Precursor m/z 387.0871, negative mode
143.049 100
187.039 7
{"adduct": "[M-H]-", "formula": "C23H16O6", "class": "Naphthalenecarboxylic acids and derivatives", "name": "Pamoic acid", "smiles": "O=C(O)c1cc2ccccc2c(Cc2c(O)c(C(=O)O)cc3ccccc23)c1O", "instrument": "Orbitrap ID-X", "collision_energy": "60% (normalized)"}
